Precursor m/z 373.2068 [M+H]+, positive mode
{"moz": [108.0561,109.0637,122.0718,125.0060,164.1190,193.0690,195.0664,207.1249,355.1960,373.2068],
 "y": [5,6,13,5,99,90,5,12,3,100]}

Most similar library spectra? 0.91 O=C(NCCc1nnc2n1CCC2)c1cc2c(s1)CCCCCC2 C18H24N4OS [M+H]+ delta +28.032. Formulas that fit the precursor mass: C17H26F6N2 (-1.3 ppm), C20H28N4OS (+3.1 ppm), C16H33FO6S (+3.6 ppm); 59 CHNOPSFCl formulas within 10 ppm. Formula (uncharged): C20H28N4OS. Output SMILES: O=C(NCCc1nnc2n1CCCCC2)c1cc2c(s1)CCCCCC2. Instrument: Bruker timsTOF Pro 2. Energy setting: 20/40/60 eV combined. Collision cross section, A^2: 201.1.
